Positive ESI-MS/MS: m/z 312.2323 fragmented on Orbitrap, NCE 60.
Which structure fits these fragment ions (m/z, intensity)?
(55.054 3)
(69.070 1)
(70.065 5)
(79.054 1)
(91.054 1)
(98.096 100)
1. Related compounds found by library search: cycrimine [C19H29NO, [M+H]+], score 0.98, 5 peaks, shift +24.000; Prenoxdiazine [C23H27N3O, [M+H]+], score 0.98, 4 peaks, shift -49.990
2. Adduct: [M+H]+
3. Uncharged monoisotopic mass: 311.2249
4. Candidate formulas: C21H29NO (+0.4 ppm), C13H31ClFN5 (-0.6 ppm), C16H29F4N (+4.5 ppm); 5 CHNOPSFCl formulas within 5 ppm
5. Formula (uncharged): C21H29NO
6. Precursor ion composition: C21H30NO+
7. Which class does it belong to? Organonitrogen compounds / Amines
8. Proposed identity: biperiden
9. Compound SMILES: OC(CCN1CCCCC1)(c1ccccc1)C1CC2C=CC1C2
